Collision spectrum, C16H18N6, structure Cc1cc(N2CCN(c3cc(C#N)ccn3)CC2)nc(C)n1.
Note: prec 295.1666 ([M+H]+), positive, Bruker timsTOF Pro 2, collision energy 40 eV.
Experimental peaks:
       mz    Height
===================
  172.087       100
  150.103        33
  103.029        16
  123.092         9
  109.076         8
  157.064         7
  146.071         6
  130.041         6
  295.167         5
  122.084         5
  144.056         4
  124.087         2
CCS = 178.7
